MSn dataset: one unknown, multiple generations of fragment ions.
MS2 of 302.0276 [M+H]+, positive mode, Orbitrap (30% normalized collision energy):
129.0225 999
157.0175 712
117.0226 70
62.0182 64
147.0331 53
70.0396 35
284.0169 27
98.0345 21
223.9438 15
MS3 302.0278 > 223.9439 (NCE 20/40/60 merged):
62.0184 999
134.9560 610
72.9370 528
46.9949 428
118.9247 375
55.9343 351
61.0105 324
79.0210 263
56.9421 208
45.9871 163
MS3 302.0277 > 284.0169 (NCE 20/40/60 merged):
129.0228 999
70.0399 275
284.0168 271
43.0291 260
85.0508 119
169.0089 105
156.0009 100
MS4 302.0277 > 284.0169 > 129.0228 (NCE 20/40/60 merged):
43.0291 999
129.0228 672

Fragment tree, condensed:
C10H10ClFN5OS+ -(H2O)-> C10H8ClFN5S+ -(C7H3ClFN)-> C3H5N4S+
1. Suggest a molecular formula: C10H9ClFN5OS
2. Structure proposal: c1(Cl)cc(NC(=O)CSc2n[nH]c(N)n2)ccc1F
